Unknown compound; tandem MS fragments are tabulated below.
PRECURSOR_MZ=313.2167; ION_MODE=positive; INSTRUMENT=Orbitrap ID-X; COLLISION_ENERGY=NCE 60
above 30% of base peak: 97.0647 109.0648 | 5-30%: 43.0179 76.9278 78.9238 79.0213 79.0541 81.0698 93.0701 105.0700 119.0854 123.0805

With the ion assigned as [M+H]+, the free molecule has mass 313.2167 - 1.0073 = 312.2094.
Q: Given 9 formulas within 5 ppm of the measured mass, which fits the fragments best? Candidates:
C14H28N6S -0.6 ppm, 23%
C21H28O2 +1.6 ppm, 89%
C18H29FO3 -2.1 ppm, 89%
C16H29ClN4 +4.3 ppm, 23%
Rather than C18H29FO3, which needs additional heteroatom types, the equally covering C21H28O2 is selected (+1.6 ppm, RDBE 8).
Fragment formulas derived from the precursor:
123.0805 C8H11O+, loss of C13H18O
109.0648 C7H9O+, loss of C14H20O
105.0700 C8H9+, loss of C13H20O2
97.0647 C6H9O+, loss of C15H20O
81.0698 C6H9+, loss of C15H20O2
79.0541 C6H7+, loss of C15H22O2
43.0179 C2H3O+, loss of C19H26O
Product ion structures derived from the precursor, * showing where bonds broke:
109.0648 *C1=CC(=O)CCC1(*)C
Answer: 16-Dehydroprogesterone; C21H28O2; CC(=O)C1=CCC2C3CCC4=CC(=O)CCC4(C)C3CCC12C
Class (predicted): Steroids and steroid derivatives / Oxosteroids
